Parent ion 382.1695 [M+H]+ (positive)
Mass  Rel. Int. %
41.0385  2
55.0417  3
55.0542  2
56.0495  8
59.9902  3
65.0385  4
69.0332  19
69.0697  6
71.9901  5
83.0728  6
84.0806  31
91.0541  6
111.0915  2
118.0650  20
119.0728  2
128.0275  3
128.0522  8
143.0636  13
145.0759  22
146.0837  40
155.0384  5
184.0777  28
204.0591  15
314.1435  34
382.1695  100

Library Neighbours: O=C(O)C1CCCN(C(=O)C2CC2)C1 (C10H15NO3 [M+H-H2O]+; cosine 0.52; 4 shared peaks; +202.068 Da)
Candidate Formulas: C20H23N5OS (-0.3 ppm), C18H25FN3O3P (+1.2 ppm), C9H26ClF2N9OS (-4.0 ppm), C18H28N3O2PS (-4.6 ppm); 41 CHNOPSFCl formulas within 5 ppm
Formula: C20H23N5OS
Smiles: Cc1ccc(-c2nc3sc(N4CCCCC4)nn3c2NC(=O)C2CC2)cc1
Name: N-[6-(4-METHYLPHENYL)-2-(PIPERIDIN-1-YL)IMIDAZO[2,1-B][1,3,4]THIADIAZOL-5-YL]CYCLOPROPANECARBOXAMIDE
Instrument: Orbitrap ID-X, MSn scans merged into one pseudo-MS2
Collision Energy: stepped or merged NCE 20/40/45/60
